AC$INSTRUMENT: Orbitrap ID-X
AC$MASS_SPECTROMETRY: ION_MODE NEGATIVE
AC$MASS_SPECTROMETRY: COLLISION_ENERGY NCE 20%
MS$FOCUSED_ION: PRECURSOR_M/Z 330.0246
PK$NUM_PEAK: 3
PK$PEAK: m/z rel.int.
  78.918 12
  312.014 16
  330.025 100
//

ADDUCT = [M-H]-
FORMULA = C15H14BrN3O
NEUTRAL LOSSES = H2O (water) to 312.014
GROUPS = amide; benzene ring; pyridine; aryl bromide
SMILES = CC(=NNC(=O)c1ccc(C)nc1)c1ccc(Br)cc1
NAME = p-Bromoacetophenone 6-methyl-3-pyridinecarbonylhydrazone
